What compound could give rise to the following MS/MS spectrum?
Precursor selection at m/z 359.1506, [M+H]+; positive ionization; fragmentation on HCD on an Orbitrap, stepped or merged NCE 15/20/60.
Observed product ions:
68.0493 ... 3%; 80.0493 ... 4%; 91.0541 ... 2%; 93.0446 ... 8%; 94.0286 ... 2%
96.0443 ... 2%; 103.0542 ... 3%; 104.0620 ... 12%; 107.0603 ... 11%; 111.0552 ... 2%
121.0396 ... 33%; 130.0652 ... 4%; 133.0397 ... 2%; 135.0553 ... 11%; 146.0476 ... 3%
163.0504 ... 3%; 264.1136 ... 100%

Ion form [M+H]+; neutral M computed as 359.1506 - 1.0073 = 358.1433.
42 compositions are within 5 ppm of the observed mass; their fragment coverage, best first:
C21H18N4O2 +1.0 ppm, 100%
C11H16F2N10O2 +2.1 ppm, 100%
C18H19FN4O3 -2.2 ppm, 100%
Rather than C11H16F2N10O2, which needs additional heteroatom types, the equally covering C21H18N4O2 is selected (+1.0 ppm, RDBE 15).
Fragment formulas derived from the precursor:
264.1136 C16H14N3O+, loss of C5H5NO
130.0652 C9H8N+, loss of C12H11N3O2
104.0620 C8H8+, loss of C13H11N4O2
93.0446 C5H5N2+, loss of C16H14N2O2
80.0493 C5H6N+, loss of C16H13N3O2
Everything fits C(Oc1ccccn1)c1ccc(Cc2cc(-c3cccnc3N)on2)cc1, a C21H18N4O2 molecule.
